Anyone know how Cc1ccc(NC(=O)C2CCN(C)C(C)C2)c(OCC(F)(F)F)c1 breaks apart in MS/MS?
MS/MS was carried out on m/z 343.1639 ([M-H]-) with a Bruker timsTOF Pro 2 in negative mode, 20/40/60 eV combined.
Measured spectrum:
<pre>
[144.046,100]
[164.051,60]
[343.164,31]
[148.041,9]
[323.158,8]
[116.050,7]
[303.151,6]
</pre>
